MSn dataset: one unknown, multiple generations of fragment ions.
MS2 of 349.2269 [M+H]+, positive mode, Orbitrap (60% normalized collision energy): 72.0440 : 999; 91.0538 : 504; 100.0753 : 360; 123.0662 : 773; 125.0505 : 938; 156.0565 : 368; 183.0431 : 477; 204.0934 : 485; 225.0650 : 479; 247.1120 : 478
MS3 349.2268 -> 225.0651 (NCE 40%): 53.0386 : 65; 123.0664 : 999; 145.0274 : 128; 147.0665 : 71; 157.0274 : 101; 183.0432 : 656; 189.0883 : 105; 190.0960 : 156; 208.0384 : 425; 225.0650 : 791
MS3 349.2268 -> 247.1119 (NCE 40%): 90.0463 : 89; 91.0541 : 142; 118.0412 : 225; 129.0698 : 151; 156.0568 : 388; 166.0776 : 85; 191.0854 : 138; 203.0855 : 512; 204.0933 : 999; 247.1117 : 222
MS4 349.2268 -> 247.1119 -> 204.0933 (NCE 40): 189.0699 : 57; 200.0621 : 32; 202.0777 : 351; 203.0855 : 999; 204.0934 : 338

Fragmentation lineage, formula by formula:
C23H29N2O+ -(C5H14N2)-> C18H15O+ -(C2H3O)-> C16H12+
Question: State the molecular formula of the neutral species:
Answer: C23H28N2O
Question: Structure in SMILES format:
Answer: CCN(CC)C(=O)c1ccc(C(=C2CCNCC2)c2ccccc2)cc1
